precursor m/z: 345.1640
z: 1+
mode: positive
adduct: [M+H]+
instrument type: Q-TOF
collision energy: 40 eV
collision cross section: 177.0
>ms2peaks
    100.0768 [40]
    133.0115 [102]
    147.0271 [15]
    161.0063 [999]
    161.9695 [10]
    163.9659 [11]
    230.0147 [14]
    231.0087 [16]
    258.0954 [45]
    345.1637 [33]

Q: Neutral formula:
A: C19H24N2O2S
Q: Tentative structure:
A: O=C(c1cccc2ccsc12)N1CCCC(CN2CCOCC2)C1
